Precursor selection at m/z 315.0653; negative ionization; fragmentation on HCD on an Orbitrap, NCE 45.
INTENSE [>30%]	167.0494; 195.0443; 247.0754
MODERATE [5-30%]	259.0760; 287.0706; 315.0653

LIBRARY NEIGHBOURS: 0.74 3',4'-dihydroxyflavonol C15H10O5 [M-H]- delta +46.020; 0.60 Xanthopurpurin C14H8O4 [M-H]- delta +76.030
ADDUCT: [M-H]-
NEUTRAL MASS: 316.0736
FORMULA: C20H12O4
FRAGMENTS: 287.0706 C19H11O3-, 195.0443 C13H7O2-, 167.0494 C12H7O-
SMILES: O=C(Oc1ccccc1)c1cc2c(ccc3ccccc32)oc1=O
NAME: Phenyl 3-oxo-3H-benzo[f]chromene-2-carboxylate
